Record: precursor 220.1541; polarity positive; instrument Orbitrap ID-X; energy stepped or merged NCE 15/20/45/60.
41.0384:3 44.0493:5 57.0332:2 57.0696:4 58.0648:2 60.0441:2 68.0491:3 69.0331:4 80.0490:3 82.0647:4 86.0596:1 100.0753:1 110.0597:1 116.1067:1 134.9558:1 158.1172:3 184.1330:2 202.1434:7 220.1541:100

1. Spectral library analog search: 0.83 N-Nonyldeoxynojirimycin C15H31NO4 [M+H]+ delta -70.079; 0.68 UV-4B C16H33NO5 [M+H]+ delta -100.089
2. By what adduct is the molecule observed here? [M+H]+
3. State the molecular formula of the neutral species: C10H21NO4
4. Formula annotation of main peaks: 202.1434 C10H20NO3+, 82.0647 C5H8N+, 80.0490 C5H6N+, 69.0331 C4H5O+, 57.0696 C4H9+, 44.0493 C2H6N+
5. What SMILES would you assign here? OC1C(O)CN(CCCC)C(CO)C1O
6. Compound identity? Miglustat
